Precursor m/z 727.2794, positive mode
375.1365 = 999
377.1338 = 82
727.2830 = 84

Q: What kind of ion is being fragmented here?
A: [2M+Na]+
Q: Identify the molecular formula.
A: C17H24N2O4S
Q: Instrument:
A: Bruker timsTOF Pro 2
Q: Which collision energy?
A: 20 eV
Q: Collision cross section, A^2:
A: 260.3
